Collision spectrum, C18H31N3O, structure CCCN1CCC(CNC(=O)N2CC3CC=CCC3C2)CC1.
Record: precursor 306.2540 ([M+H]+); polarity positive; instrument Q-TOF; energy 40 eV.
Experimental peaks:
79.054 / 0.09 = C6H7+ | 93.070 / 0.04 = C7H9+ | 107.086 / 0.07 = C8H11+ | 124.112 / 0.05 = C8H14N+ | 140.144 / 0.12 = C9H18N+ | 141.103 / 0.05 = C7H13N2O+ | 150.092 / 0.05 = C9H12NO+ | 183.150 / 1.00 = C10H19N2O+
CCS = 177.7
